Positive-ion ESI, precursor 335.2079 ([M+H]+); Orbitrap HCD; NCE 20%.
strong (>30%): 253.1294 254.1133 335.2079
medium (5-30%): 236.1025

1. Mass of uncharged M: 334.2005
2. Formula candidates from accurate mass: C17H26N4O3 (+0.4 ppm), C12H26F4N4O2 (+4.3 ppm), C16H30O7 (+4.4 ppm); 10 CHNOPSFCl formulas within 5 ppm
3. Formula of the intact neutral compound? C17H26N4O3
4. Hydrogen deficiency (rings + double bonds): 7
5. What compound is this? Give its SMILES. C1CCC(NC(=O)Cn2nc(C(=O)N3CCOCC3)cc2C)CC1
